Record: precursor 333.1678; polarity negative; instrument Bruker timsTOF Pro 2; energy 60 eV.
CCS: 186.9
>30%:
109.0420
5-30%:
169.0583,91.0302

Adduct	[M-H]-
Candidate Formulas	C15H22N6O3 (-0.8 ppm), C15H27F5S (-0.9 ppm), C20H27FOS (-4.8 ppm), C15H24F6O (+5.8 ppm); 34 CHNOPSFCl formulas within 10 ppm
Formula	C15H22N6O3
Smiles	CCc1cc(NC(=O)N2CC(OC)CC2c2nc(C)no2)n(C)n1
